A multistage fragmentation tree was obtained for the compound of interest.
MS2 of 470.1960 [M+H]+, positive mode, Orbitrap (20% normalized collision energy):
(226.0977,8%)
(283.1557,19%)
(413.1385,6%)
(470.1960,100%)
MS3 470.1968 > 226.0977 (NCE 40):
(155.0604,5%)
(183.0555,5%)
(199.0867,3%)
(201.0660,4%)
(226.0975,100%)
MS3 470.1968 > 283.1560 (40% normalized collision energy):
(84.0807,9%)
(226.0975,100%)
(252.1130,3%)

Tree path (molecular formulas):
C24H29ClN5O3+ -(C11H17ClN2O2)-> C13H12N3O+
C24H29ClN5O3+ -(C8H10ClNO2)-> C16H19N4O+
1. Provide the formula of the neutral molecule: C24H28ClN5O3
2. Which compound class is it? Organoheterocyclic compounds > Diazinanes > Piperazines
3. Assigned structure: COc1cc(OC)c(NC(=O)Nc2ccc3nc(N4CCN(C)CC4)cc(C)c3c2)cc1Cl
